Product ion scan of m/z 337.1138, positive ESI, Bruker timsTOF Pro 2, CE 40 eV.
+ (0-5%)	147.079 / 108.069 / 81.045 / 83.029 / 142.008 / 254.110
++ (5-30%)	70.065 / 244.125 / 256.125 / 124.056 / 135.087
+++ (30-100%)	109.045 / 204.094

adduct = [M+H]+
formula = C15H17FN4O2S
smiles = O=S(=O)(Cc1cccc(F)c1)Nc1ccc(C2CCCN2)nn1
